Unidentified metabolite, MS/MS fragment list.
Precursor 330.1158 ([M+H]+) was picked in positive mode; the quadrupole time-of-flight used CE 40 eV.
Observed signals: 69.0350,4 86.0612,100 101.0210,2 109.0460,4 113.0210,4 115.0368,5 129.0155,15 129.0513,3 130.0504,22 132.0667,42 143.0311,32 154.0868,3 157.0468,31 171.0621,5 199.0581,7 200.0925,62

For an [M+H]+ ion, the uncharged species has mass 330.1158 - 1.0073 = 329.1085 Da.
10 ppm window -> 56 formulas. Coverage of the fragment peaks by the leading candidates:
C8H17F2N7O3S +1.1 ppm, 100%
C15H17F2NO5 +3.2 ppm, 100%
C13H14F3N5O2 -4.4 ppm, 100%
C11H16FN7O2S +4.6 ppm, 100%
C9H18F2N5O4P +6.3 ppm, 100%
Coverage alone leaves C15H17F2NO5 and C13H14F3N5O2 tied. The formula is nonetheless C15H17F2NO5 (+3.2 ppm, RDBE 7).
What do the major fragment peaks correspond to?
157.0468 C8H7F2O+, loss of C7H11NO4
143.0311 C7H5F2O+, loss of C8H13NO4
132.0667 C5H10NO3+, loss of C10H8F2O2
130.0504 C5H8NO3+, loss of C10H10F2O2
86.0612 C4H8NO+, loss of C11H10F2O4
Bond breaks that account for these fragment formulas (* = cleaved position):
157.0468 *CCOc1ccc(F)cc1F
143.0311 *COc1ccc(F)cc1F
132.0667 *N1CCOCC1C(=O)O
130.0504 *N1CCOCC1C(=O)O
Output: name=4-[4-(2,4-difluorophenoxy)butanoyl]morpholine-3-carboxylic acid; formula=C15H17F2NO5; smiles=O=C(O)C1COCCN1C(=O)CCCOc1ccc(F)cc1F
